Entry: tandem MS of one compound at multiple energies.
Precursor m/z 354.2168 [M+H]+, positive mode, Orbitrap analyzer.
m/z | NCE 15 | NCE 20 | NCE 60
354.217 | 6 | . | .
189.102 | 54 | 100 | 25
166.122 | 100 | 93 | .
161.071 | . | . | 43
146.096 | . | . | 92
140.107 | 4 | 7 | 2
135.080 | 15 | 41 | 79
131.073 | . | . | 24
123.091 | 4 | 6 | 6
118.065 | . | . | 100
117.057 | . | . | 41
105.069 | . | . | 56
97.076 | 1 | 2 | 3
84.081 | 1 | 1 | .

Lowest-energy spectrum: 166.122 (C10H16NO+) on top. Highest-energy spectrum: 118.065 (C8H8N+) on top.
1. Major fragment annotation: 189.102 C11H13N2O+; 166.122 C10H16NO+; 161.071 C9H9N2O+; 146.096 C10H12N+; 135.080 C9H11O+; 131.073 C9H9N+; 118.065 C8H8N+; 117.057 C8H7N+
2. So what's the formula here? C21H27N3O2
3. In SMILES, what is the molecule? Cc1ccc(OC)c(CN(C)C(=O)NCC2(c3ccccn3)CCC2)c1
